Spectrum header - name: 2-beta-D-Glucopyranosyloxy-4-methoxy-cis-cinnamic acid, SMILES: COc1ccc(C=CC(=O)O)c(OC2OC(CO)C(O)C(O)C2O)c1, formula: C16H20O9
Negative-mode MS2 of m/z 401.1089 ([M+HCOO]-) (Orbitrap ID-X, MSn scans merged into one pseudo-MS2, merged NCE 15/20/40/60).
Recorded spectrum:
MZ=149.0606|INT=999 MZ=193.0501|INT=513 MZ=134.0371|INT=446 MZ=133.0294|INT=206 MZ=355.1012|INT=128 MZ=106.0423|INT=35 MZ=123.0451|INT=25
